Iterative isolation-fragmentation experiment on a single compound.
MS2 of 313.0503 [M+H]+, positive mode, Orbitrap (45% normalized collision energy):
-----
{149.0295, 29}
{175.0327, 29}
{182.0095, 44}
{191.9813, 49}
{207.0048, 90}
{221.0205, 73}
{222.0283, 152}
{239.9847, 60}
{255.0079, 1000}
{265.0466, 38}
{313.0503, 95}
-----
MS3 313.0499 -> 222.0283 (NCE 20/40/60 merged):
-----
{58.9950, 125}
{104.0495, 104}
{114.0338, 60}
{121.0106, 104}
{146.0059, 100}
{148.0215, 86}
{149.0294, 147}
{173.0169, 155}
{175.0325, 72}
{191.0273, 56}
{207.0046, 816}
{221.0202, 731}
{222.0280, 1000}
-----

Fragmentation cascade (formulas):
C13H17N2OS3+ -(C3H7OS)-> C10H10N2S2+
{"formula": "C13H16N2OS3", "smiles": "C1OC(C)(C)Cc2c1sc1nc(SC)nc(SC)c21"}
